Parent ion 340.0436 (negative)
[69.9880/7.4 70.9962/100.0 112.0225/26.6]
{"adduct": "[M-H]-", "candidate_formulas": "C13H15N3O4S2 (+1.4 ppm), C12H20ClNO4S2 (-4.0 ppm), C12H11F4NO6 (-4.0 ppm), C12H18F2NO2PS2 (+7.1 ppm); 104 CHNOPSFCl formulas within 10 ppm", "formula": "C13H15N3O4S2", "smiles": "Cc1nc(C)c(S(=O)(=O)Nc2c(C)ccc([N+](=O)[O-])c2C)s1", "instrument": "Bruker timsTOF Pro 2", "collision_energy": "60 eV", "ccs": "170.3"}
